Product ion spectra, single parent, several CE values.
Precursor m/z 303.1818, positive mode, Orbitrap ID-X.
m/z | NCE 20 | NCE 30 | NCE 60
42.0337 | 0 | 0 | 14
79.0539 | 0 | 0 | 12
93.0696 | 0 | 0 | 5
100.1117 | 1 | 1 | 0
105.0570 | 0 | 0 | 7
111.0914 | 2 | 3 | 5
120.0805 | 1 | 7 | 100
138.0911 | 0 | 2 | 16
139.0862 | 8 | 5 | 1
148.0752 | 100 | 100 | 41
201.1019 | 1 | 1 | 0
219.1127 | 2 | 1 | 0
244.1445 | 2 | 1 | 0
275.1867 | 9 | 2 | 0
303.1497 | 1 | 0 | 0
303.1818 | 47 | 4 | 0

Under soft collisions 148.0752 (C9H10NO+) leads; under hard collisions 120.0805 (C8H10N+) leads.
1. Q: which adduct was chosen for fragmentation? [M+H]+
2. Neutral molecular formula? C16H22N4O2
3. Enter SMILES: CN(C)c1cccc(C(=O)N2CC(N3CCNC(=O)C3)C2)c1
